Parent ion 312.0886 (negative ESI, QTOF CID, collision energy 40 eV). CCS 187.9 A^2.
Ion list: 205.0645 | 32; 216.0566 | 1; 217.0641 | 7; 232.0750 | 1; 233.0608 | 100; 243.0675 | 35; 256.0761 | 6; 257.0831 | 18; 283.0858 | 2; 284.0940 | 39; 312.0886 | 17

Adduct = [M-H]-
Formula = C18H11N5O
Smiles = N#Cc1ccc2[nH]c(-c3ccc(Oc4cnccn4)cc3)nc2c1
